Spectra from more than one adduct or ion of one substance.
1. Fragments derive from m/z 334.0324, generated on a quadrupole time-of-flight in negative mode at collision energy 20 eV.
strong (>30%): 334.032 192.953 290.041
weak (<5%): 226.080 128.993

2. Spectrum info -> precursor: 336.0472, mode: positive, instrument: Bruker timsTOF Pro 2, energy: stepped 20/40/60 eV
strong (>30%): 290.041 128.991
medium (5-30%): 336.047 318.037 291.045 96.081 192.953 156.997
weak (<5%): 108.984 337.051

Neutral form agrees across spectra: 335.0397 from 334.0324 as [M-H]-; 335.0399 from 336.0472 as [M+H]+.
Formula: C13H15ClFNO4S
Fragments: from the [M+H]+ precursor, 318.037 C13H14ClFNO3S+; 290.041 C12H14ClFNO2S+; 192.953 C6H3ClFO2S+; 128.991 C6H3ClF+; 96.081 C6H10N+
Smiles: CC1CN(S(=O)(=O)c2cc(F)cc(Cl)c2)CCC1C(=O)O
